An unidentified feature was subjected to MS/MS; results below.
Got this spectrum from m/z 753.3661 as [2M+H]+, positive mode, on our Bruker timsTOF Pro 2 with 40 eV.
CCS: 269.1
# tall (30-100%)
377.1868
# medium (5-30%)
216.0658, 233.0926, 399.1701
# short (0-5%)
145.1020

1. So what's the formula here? C23H24N2O3
2. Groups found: amide; imide; benzene ring
3. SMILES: O=C(NCC1(c2ccccc2)CCC1)c1ccc(CN2C(=O)CCC2=O)cc1
